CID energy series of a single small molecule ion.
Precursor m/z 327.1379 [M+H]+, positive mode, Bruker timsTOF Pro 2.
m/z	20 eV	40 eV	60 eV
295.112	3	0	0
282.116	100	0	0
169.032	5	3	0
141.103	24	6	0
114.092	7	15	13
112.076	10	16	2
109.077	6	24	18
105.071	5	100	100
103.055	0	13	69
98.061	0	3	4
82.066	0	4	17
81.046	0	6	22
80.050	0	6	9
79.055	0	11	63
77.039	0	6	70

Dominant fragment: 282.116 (C14H20NO3S+) at low energy, 105.071 (C8H9+) at high energy.
Fragments	282.116 C14H20NO3S+; 141.103 C7H13N2O+; 114.092 C6H12NO+; 112.076 C6H10NO+; 109.077 C6H9N2+; 105.071 C8H9+; 103.055 C8H7+; 82.066 C5H8N+
Formula	C15H22N2O4S
Smiles	CCc1ccccc1S(=O)(=O)N1CCCC1(COC)C(N)=O
Name	1-(2-ethylbenzenesulfonyl)-2-(methoxymethyl)pyrrolidine-2-carboxamide
